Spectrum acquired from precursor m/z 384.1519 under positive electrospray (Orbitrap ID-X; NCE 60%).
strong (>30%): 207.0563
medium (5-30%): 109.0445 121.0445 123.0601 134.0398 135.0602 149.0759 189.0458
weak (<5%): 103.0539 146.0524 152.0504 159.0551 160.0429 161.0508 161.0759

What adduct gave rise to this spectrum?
[M+H]+
Formulas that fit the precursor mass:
C21H19F2N3O2 (+0.2 ppm), C15H24ClF6NO (-1.1 ppm), C18H26ClN3O2S (+3.1 ppm), C10H22ClF4N7O2 (-3.5 ppm); 51 CHNOPSFCl formulas within 5 ppm
Which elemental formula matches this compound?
C21H19F2N3O2
Anything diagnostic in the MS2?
109.0445 = fluorobenzyl
Report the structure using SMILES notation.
O=C(NC1(c2ccc(F)cc2)CCOCC1)c1ccn(-c2ccccc2F)n1
